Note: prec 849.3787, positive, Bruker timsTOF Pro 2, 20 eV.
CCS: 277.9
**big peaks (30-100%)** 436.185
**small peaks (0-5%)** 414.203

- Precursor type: [2M+Na]+
- Write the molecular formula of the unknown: C22H27N3O5
- MS2 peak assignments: 436.185 C22H27N3NaO5+
